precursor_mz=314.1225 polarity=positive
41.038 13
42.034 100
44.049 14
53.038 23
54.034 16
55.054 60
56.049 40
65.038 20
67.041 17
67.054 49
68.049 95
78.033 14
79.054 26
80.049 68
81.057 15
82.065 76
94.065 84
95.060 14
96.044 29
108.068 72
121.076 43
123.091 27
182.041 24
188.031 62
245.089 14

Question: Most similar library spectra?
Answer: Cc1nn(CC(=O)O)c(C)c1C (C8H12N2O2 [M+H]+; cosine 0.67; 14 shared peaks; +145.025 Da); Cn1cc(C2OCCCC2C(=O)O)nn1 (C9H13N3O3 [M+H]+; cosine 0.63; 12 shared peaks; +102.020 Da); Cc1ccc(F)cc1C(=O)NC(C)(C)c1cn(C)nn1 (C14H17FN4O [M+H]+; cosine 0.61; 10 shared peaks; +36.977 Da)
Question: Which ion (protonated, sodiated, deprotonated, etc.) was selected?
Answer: [M+H]+
Question: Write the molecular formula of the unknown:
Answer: C13H14F3N5O
Question: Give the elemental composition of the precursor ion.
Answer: C13H15F3N5O+
Question: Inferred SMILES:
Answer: c1cc(OC2CN(CCn3ccnn3)C2)nc(C(F)(F)F)c1
Question: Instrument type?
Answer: Orbitrap ID-X
Question: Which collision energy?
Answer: NCE 60%
